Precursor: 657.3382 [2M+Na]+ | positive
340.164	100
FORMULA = C17H23N3O3
INSTRUMENT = Bruker timsTOF Pro 2
COLLISION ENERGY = 40 eV
CCS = 260.8
